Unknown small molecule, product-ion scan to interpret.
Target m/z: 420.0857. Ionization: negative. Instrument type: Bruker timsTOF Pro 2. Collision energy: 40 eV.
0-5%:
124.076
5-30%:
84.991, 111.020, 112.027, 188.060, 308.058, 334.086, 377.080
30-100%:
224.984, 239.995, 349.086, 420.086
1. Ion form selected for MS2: [M-H]-
2. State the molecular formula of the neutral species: C16H18F3N3O5S
3. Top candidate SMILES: CC1(C2CCN(S(=O)(=O)c3cccc(OC(F)(F)F)c3)CC2)NC(=O)NC1=O
